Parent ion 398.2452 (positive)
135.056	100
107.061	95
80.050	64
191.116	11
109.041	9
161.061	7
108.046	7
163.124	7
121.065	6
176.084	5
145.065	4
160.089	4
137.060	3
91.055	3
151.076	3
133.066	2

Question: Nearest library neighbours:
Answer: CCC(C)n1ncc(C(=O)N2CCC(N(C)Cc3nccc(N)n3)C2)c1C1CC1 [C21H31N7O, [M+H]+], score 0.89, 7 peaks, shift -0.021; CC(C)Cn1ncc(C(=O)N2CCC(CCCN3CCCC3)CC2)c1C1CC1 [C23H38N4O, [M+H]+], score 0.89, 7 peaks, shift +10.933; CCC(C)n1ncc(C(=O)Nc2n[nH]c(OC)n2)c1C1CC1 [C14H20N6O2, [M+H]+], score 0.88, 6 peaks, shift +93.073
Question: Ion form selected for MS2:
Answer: [M+H]+
Question: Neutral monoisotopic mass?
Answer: 397.2365
Question: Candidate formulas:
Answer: C13H32FN9O2S (-1.1 ppm), C14H36N7O2PS (-2.4 ppm), C23H31N3O3 (+3.5 ppm), C20H32F5NO (-6.2 ppm), C28H31NO (-6.6 ppm); 49 CHNOPSFCl formulas within 10 ppm
Question: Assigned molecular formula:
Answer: C23H31N3O3
Question: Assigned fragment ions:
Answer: 163.124 C10H15N2+, 161.061 C10H9O2+, 135.056 C7H7N2O+, 107.061 C6H7N2+, 80.050 C5H6N+
Question: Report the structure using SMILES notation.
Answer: O(C)c1cc(OC)cc(C2CCN(C(=O)c3cnn(CC(C)C)c3C3CC3)C2)c1
Question: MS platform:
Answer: Bruker timsTOF Pro 2
Question: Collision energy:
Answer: 60 eV
Question: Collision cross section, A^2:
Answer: 203.6
